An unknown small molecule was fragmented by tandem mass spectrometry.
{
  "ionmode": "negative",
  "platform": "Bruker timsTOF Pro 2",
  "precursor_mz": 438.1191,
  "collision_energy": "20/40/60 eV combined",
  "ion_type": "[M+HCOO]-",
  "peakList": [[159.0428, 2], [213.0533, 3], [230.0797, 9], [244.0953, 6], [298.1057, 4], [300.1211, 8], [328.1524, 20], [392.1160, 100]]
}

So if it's [M+HCOO]-, the molecule itself is 438.1191 - 44.9982 = 393.1209 Da.
Mass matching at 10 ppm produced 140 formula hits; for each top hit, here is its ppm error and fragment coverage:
C18H23F4NS2 +0.2 ppm, 100%
C14H23N3O8S +0.8 ppm, 100%
C16H20FN7S2 +0.8 ppm, 100%
C17H22F3NO4S -3.2 ppm, 100%
No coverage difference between C17H22F3NO4S and C18H23F4NS2 was observed; formula = C17H22F3NO4S (-3.2 ppm, RDBE 6).
Working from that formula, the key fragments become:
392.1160 C17H21F3NO4S-, loss of formic acid from the adduct (CH2O2)
328.1524 C17H21F3NO2-, loss of CH2O4S
300.1211 C15H17F3NO2-, loss of C3H6O4S
244.0953 C12H13F3NO-, loss of C6H10O5S
230.0797 C11H11F3NO-, loss of C7H12O5S
Here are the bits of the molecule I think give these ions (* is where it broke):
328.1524 *CCC(O)(CC*)CNC(=O)C(C)Cc1cccc(C(F)(F)F)c1
244.0953 *CNC(=O)C(C)Cc1cccc(C(F)(F)F)c1
230.0797 *NC(=O)C(C)Cc1cccc(C(F)(F)F)c1
The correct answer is N-[(4-hydroxy-1,1-dioxo-1lambda6-thian-4-yl)methyl]-2-methyl-3-[3-(trifluoromethyl)phenyl]propanamide, C17H22F3NO4S, SMILES FC(F)(F)c1cccc(CC(C)C(=O)NCC2(O)CCS(=O)(=O)CC2)c1.
